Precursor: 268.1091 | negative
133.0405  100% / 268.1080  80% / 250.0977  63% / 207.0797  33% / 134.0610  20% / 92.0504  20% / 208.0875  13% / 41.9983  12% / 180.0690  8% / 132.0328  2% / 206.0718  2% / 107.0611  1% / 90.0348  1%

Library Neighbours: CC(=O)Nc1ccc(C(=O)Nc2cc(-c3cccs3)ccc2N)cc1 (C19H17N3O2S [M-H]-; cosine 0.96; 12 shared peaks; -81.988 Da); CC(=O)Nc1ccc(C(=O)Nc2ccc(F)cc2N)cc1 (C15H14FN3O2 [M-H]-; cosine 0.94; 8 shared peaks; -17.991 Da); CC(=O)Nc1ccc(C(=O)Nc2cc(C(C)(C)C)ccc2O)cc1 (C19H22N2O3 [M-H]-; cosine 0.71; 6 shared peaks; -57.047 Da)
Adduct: [M-H]-
Candidate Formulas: C15H15N3O2 (-0.2 ppm), C7H19N5O4S (+2.2 ppm), C8H15N9S (-2.7 ppm), C12H16FN3O3 (-4.4 ppm); 10 CHNOPSFCl formulas within 5 ppm
Formula: C15H15N3O2
Precursor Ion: C15H14N3O2-
Neutral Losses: H2O (water) to 250.0977
Class: Anilides
Smiles: CC(=O)Nc1ccc(C(=O)Nc2ccccc2N)cc1
Name: Tacedinaline
Instrument: Orbitrap ID-X, MSn scans merged into one pseudo-MS2
Collision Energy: merged NCE 20/30/40/60
